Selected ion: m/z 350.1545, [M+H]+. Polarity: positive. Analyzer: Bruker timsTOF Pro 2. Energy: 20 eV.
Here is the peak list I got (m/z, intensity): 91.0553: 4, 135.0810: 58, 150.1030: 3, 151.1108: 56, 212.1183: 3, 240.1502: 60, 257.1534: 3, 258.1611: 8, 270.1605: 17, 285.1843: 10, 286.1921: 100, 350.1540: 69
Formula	C17H23N3O3S
Smiles	CCOc1ccccc1CS(=O)(=O)Cc1nnc(C2CCC2)n1C
